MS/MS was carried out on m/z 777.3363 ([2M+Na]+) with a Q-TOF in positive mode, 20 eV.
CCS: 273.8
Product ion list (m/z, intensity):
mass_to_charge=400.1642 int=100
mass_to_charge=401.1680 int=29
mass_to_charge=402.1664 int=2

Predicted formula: C22H23N3O3. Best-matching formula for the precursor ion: C44H46N6NaO6+.
